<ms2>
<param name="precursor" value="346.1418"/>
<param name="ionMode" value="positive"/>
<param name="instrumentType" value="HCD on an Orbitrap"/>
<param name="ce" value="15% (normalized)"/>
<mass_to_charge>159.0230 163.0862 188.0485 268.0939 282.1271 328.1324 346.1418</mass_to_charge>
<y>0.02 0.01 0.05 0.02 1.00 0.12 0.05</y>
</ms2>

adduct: [M+H]+
formula: C14H23N3O5S
precursor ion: C14H24N3O5S+
smiles: CCn1cc(S(=O)(=O)N2CCC(O)(C(C)(C)C(=O)O)CC2)cn1
